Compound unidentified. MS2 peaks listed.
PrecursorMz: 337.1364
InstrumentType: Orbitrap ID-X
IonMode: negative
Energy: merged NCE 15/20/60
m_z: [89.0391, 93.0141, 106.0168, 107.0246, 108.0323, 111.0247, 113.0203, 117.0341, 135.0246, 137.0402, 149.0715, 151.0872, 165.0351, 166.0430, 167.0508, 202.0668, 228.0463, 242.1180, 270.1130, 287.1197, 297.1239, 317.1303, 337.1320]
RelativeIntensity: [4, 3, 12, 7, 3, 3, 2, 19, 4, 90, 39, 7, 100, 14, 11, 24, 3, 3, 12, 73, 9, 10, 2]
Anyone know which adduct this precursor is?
[M-H]-
Identify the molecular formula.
C17H20F2N2O3
Connectivity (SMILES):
CC(C)N1C(=O)CCC1C(=O)NC1(c2c(F)cccc2F)COC1
Best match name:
(2S)-N-[3-(2,6-difluorophenyl)oxetan-3-yl]-5-oxo-1-(propan-2-yl)pyrrolidine-2-carboxamide
